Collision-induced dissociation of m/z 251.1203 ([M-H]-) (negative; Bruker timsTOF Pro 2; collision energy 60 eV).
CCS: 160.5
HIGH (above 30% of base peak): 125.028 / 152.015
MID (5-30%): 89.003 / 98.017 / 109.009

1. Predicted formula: C13H17FN2O2
2. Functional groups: amide; methoxy; secondary amine; benzene ring; piperidine; aryl fluoride
3. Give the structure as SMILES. COc1cc(F)cc(NC(=O)C2CCCCN2)c1
4. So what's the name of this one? (2S)-N-(3-fluoro-5-methoxyphenyl)piperidine-2-carboxamide
